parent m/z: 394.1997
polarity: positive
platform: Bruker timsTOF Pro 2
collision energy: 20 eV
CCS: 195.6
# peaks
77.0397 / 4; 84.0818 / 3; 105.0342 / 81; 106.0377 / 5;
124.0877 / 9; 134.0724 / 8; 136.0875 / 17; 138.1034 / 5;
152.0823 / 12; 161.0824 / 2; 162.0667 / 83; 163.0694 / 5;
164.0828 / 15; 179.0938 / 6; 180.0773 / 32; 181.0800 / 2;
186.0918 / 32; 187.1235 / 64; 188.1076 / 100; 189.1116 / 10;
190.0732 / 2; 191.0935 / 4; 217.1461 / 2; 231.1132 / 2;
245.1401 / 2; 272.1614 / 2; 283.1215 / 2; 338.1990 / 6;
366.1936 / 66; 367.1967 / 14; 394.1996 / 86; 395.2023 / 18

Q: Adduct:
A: [M+H]+
Q: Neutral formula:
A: C20H23N7O2
Q: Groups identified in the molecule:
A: amide; benzene ring; piperidine; pyrazole
Q: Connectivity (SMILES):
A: Cc1c(C(=O)NC2CCN(C(=O)c3ccccc3)CC2)nnn1-c1ccn(C)n1
